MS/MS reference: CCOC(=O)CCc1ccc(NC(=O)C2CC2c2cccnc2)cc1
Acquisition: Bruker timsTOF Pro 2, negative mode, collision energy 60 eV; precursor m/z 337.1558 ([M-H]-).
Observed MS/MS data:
92.051 (5), 116.051 (100), 118.066 (24), 144.047 (17)
